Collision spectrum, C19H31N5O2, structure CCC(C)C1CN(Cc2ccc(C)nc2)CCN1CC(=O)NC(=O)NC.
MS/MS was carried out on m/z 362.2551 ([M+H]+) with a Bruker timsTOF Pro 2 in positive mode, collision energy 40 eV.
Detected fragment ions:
mid-size peaks [5–30 %]	97.077	108.081 [C7H10N+]	161.108 [C10H13N2+]	331.213 [C18H27N4O2+]
big peaks [> 30 %]	106.066 [C7H8N+]	203.143	260.213 [C16H26N3+]
CCS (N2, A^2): 186.7
